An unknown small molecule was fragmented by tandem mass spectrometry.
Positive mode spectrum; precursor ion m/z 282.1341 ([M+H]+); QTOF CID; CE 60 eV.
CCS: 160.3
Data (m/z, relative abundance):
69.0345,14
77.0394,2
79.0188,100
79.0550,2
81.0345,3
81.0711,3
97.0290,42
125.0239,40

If [M+H]+ is correct, the neutral compound is 282.1341 - 1.0073 = 281.1268 Da.
For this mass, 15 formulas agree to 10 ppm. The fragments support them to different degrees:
C14H19NO5 +1.8 ppm, 100%
C12H21F2NO2S +2.6 ppm, 100%
C12H16FN5O2 -7.0 ppm, 100%
C13H20N3O2P -8.9 ppm, 100%
Fragment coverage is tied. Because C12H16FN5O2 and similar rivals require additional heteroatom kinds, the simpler C14H19NO5 is chosen (+1.8 ppm; RDBE 6).
Interpreting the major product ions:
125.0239 C6H5O3+, loss of C8H15NO2
97.0290 C5H5O2+, loss of C9H15NO3
81.0711 C6H9+, loss of C8H11NO5
81.0345 C5H5O+, loss of C9H15NO4
79.0188 C5H3O+, loss of C9H17NO4
69.0345 C4H5O+, loss of C10H15NO4
Bond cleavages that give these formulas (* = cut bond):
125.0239 *Cc1ccc(C(=O)O)o1
97.0290 *C(=O)C1CCOC1*
81.0345 *Cc1ccc(*)o1
79.0188 *Cc1ccc(*)o1
All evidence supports C14H19NO5 with the connectivity CCC1OCCC1C(=O)N(C)Cc1ccc(C(=O)O)o1.
